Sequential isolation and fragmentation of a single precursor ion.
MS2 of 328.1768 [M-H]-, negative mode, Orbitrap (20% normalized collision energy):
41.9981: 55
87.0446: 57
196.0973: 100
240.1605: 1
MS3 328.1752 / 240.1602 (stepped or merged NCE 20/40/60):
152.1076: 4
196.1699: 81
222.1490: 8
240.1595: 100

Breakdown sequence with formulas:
C16H26NO6-, minus C3H4O3 gives C13H22NO3-
Based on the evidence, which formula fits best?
C16H27NO6
SMILES:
CC(OC(=O)NCC1(CC(=O)O)CCCCC1)OC(=O)C(C)C
Name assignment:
Gabapentin enacarbil
